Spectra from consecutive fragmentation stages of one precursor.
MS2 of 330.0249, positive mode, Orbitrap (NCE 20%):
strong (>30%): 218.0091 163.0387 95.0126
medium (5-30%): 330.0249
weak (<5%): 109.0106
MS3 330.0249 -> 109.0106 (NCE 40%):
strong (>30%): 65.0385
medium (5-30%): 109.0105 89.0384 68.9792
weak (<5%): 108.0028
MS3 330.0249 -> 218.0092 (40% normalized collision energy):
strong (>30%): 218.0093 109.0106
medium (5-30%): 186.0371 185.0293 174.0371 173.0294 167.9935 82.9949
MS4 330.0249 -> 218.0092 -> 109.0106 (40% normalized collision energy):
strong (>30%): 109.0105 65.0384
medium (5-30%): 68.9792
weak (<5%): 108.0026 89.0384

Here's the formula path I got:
C16H12NO3S2+ -(C5H4O3)-> C11H8NS2+
adduct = [M+H]+
formula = C16H11NO3S2
smiles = O=C(OCC#CCSc1nc2ccccc2s1)c1ccco1
